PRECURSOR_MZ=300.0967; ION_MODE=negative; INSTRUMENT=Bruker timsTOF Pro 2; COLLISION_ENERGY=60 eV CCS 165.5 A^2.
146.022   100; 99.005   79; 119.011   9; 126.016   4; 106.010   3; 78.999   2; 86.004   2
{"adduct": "[M-H]-", "formula": "C13H14F3N3O2", "smiles": "CC1NC(=O)CCC1NC(=O)c1cncc(C(F)(F)F)c1", "name": "N-(2-methyl-6-oxopiperidin-3-yl)-5-(trifluoromethyl)pyridine-3-carboxamide"}
